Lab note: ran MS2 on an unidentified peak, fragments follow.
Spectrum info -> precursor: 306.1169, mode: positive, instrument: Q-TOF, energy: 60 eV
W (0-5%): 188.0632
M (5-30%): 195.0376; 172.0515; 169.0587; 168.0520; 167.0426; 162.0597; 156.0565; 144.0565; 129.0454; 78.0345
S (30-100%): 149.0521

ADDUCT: [M+H]+
NEUTRAL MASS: 305.1088
FORMULA: C14H13F2N5O
RDBE: 10
SMILES: N#CC1CNCC1NC(=O)c1c(C(F)F)nc2ccccn12
